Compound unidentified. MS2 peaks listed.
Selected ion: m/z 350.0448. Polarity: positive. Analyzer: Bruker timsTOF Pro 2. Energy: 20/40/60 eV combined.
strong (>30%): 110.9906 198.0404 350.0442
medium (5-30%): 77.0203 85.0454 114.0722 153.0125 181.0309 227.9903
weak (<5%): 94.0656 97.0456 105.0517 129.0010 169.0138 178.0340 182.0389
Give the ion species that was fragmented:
[M+H]+
Neutral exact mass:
349.0366
What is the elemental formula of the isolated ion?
C12H14F2N3O3S2+
Write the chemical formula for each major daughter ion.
105.0517 C5H7F2+; 85.0454 C5H6F+; 77.0203 C3H3F2+
So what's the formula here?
C12H13F2N3O3S2
Degree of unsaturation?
7
Moieties:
sulfonamide; thiophene
Tentative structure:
O=S(=O)(CCC1CC1(F)F)NCc1noc(-c2cccs2)n1
